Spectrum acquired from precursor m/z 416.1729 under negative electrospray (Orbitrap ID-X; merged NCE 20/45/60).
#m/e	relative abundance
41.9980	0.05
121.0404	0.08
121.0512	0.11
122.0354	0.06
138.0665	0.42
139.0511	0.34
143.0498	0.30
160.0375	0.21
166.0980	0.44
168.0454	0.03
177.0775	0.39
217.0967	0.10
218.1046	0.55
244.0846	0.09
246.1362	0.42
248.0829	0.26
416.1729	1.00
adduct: [M-H]-
candidate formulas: C23H23N5O3 (+0.2 ppm), C19H28FNO8 (+0.7 ppm), C20H24FN5O4 (-2.5 ppm); 58 CHNOPSFCl formulas within 5 ppm
formula: C23H23N5O3
precursor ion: C23H22N5O3-
fragments: 248.0829 C15H10N3O-, 218.1046 C10H12N5O-, 217.0967 C10H11N5O-, 177.0775 C8H9N4O-, 143.0498 C10H7O-, 122.0354 C5H4N3O-, 121.0404 C6H5N2O-, 41.9980 CNO-
diagnostic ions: 41.9980 = cyanate
smiles: CCOc1ccc2ccccc2c1C(=O)Nc1cc(C)nn1-c1nc(=O)cc(CC)[nH]1
